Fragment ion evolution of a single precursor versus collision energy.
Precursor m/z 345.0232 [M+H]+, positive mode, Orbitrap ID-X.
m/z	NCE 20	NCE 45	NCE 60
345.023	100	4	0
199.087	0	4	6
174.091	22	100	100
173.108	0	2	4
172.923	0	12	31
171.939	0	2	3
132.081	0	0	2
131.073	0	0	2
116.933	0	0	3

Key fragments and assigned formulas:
172.923 C5H2BrO2+
What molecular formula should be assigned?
C16H13BrN2O2
Propose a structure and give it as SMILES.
Cc1ccc2nc(C)cc(NC(=O)c3ccc(Br)o3)c2c1
Library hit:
5-bromo-N-(2,6-dimethylquinolin-4-yl)furan-2-carboxamide
